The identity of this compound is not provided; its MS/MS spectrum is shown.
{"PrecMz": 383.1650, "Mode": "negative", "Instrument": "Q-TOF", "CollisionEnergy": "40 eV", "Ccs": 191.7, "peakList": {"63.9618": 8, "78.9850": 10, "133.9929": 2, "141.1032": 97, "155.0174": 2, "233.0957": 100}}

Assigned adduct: [M+HCOO]-. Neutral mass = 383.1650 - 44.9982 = 338.1668 Da.
formula_candidates=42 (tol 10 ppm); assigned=C17H26N2O3S; error=+1.1 ppm; rdbe=6
Product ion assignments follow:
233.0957 C9H17N2O3S-, loss of C9H10O2
141.1032 C7H13N2O-, loss of C11H14O4S
78.9850 CH3O2S-, loss of C17H24N2O3
63.9618 O2S-, loss of C18H27N2O3
Fragment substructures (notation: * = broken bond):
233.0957 *S(=O)(=O)CCNC(=O)N1CCC(C)CC1
141.1032 *NC(=O)N1CCC(C)CC1
Final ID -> CC1CCN(C(=O)NCCS(=O)(=O)CCc2ccccc2)CC1 | C17H26N2O3S
